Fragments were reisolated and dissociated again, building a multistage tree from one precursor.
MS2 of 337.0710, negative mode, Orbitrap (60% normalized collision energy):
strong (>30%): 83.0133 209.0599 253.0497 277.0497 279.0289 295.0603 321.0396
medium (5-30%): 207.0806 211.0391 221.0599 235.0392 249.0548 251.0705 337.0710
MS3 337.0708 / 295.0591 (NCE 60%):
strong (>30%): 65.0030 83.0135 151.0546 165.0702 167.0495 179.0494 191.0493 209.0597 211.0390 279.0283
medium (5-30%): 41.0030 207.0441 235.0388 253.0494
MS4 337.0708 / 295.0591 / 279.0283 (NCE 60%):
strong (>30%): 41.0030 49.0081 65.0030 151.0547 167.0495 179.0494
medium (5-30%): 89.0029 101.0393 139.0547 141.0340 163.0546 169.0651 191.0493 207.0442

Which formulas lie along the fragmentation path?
C19H13O6-, minus C2H2O gives C17H11O5-, minus CH4 gives C16H7O5-
1. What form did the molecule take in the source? [M-H]-
2. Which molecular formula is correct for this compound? C19H14O6
3. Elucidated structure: CC(=O)c1c(O)c(C(C)=O)c2oc(=O)cc(-c3ccccc3)c2c1O
4. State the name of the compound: 6,8-diacetyl-5,7-dihydroxy-4-phenyl-2H-chromen-2-one
